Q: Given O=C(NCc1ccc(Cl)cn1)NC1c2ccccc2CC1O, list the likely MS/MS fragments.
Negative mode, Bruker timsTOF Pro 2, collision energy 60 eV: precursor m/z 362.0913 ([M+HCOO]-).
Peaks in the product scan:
> 30 %: m/z 130.0664 [C9H8N-]
5–30 %: m/z 115.0559 [C9H7-]; 116.0496 [C8H6N-]; 128.0516 [C9H6N-]; 146.0601 [C9H8NO-]; 148.0775 [C9H10NO-]; 167.0017 [C7H4ClN2O-]
Collision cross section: 186.2
